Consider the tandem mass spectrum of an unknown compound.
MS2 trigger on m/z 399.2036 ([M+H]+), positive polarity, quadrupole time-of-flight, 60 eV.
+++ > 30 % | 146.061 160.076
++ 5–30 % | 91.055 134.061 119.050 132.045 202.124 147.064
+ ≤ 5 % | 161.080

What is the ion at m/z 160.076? C10H10NO+. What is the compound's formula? C21H26N4O4. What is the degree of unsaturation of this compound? 11. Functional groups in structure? amide, lactam, imide, urea, benzene ring, piperidine. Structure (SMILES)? C1(=O)c2ccccc2CN1C(CC(C)C)C(=O)N1CCCC2(C1)NC(=O)NC2=O. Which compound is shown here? 7-[(2R)-4-methyl-2-(1-oxo-2,3-dihydro-1H-isoindol-2-yl)pentanoyl]-1,3,7-triazaspiro[4.5]decane-2,4-dione.
